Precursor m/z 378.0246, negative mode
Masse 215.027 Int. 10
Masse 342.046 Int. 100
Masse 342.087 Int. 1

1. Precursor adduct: [M+Cl]-
2. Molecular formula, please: C17H14ClN3OS
3. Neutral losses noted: ClH (hydrogen chloride) to 342.046
4. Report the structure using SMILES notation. O=C(CSc1ncc(-c2ccccc2)[nH]1)Nc1cccc(Cl)c1
5. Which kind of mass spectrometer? Orbitrap ID-X
6. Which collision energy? 15% (normalized)
